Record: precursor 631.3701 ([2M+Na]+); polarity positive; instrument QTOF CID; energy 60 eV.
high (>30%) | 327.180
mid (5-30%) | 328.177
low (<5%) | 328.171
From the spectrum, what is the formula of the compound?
C16H24N4O2
Can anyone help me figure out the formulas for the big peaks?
327.180 C16H24N4NaO2+
